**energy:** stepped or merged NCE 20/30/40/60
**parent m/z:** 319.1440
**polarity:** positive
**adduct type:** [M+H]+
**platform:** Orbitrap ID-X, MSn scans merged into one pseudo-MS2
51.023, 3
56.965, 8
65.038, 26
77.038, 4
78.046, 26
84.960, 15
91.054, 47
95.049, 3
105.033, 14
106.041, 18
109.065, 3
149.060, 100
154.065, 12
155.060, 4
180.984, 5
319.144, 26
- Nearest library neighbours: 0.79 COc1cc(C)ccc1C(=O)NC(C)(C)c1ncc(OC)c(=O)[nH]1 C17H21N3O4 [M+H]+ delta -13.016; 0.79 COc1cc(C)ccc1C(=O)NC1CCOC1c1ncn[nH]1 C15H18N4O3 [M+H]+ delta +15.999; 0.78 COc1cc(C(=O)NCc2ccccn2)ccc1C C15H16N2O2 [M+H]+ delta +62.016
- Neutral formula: C20H18N2O2
- Assigned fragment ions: 149.060 C9H9O2+, 91.054 C7H7+, 78.046 C6H6+
- SMILES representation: COc1cc(C)ccc1C(=O)NN=Cc1cccc2ccccc12
- What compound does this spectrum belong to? 2-methoxy-4-methyl-N'-(1-naphthylmethylene)benzohydrazide
